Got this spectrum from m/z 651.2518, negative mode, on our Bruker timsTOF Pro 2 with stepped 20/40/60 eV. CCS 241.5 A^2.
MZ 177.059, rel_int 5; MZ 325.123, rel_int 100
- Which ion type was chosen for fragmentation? [2M-H]-
- Predicted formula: C15H22N2O4S
- Annotate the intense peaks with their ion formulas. 177.059 C7H13O3S-
- Which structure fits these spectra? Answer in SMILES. C1CC(C)(CS(=O)(=O)NCc2cccc(C(N)=O)c2)CCO1
